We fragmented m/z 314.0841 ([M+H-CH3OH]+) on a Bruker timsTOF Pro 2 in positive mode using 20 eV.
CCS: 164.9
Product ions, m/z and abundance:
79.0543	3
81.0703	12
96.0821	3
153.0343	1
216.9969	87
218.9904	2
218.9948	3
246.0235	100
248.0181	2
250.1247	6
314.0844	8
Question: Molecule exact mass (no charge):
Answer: 345.1046
Question: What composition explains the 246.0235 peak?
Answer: C9H9FNO4S+
Question: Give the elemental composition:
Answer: C15H20FNO5S
Question: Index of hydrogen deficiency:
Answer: 6
Question: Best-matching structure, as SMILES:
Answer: COC1CC(CCNS(=O)(=O)c2cc(C)cc(C(=O)O)c2F)C1
